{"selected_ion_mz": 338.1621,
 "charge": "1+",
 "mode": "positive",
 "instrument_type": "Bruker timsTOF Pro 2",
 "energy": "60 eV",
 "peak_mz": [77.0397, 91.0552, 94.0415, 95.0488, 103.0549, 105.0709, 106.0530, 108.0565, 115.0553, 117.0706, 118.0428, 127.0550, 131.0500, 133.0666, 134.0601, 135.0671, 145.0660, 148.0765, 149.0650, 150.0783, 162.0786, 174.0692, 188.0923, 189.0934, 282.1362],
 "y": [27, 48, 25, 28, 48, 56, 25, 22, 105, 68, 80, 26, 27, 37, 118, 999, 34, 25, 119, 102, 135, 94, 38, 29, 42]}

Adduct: [M+H]+
Formula: C18H19N5O2
Name: 2-(2,3-dihydro-1,4-benzodioxin-6-yl)-1-{3-methyl-[1,2,4]triazolo[4,3-b]pyridazin-6-yl}pyrrolidine
Smiles: c1(N2CCCC2c2ccc3c(c2)OCCO3)ccc2nnc(C)n2n1
